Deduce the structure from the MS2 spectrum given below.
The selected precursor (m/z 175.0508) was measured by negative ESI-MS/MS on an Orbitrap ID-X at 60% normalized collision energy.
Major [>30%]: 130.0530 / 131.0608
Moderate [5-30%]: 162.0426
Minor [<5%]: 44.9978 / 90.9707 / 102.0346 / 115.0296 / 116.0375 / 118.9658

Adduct [M-H]- -> M = 175.0508 + 1.0073 = 176.0581 Da
Against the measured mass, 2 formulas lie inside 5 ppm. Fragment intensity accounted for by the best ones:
C4H9ClN6 +2.0 ppm, 3%
C9H8N2O2 -2.8 ppm, 98%
The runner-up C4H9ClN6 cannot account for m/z 131.0608, which C9H8N2O2 explains as C8H7N2-.
Best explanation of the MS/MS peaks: C9H8N2O2 (-2.8 ppm, RDBE 7).
Interpretation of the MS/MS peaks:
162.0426 C8H6N2O2-, loss of CH
131.0608 C8H7N2-, loss of carbon dioxide (CO2)
130.0530 C8H6N2-, loss of CHO2
Rough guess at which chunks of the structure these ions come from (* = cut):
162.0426 *c1nc2ccc(C(=O)O)cc2[nH]1
131.0608 *c1ccc2nc(C)[nH]c2c1
130.0530 *c1ccc2nc(C)[nH]c2c1
Verdict: c1c(C(=O)O)ccc2nc(C)[nH]c12 (formula C9H8N2O2).
